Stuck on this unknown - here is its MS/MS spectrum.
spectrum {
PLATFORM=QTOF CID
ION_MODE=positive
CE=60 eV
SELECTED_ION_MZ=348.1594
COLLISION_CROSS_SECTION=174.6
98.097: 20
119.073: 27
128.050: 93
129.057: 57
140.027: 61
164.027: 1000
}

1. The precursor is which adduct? [M+H]+
2. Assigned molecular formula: C17H22ClN5O
3. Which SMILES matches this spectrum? CCNc1ccc(Cl)cc1C(=O)N1CCC(Cn2ccnn2)CC1
